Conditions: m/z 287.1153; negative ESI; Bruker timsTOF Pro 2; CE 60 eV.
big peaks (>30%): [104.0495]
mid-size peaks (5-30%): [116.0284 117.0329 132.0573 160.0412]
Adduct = [M-H]-
Formula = C14H16N4O3
Smiles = C1CC(C)(C(=O)O)CN1C(=O)c1c(C)nn2cccnc12
